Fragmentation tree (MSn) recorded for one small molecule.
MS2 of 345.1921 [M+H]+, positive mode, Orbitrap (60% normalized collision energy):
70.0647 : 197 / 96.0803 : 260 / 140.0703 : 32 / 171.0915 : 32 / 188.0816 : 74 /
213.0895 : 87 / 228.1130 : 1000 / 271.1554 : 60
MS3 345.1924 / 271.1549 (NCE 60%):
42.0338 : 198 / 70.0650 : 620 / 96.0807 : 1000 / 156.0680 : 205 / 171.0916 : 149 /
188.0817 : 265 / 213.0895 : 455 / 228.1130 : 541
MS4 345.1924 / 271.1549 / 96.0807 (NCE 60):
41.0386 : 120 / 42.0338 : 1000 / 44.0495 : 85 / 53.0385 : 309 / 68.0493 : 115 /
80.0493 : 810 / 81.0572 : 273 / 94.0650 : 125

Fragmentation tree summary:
C18H25N4O3+, minus C3H6O2 gives C15H19N4O+, minus C9H9N3O gives C6H10N+
What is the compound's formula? C18H24N4O3. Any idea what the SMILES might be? CCOC(=O)CN1CCC(c2nn(C)c(=O)n2-c2ccccc2)CC1.
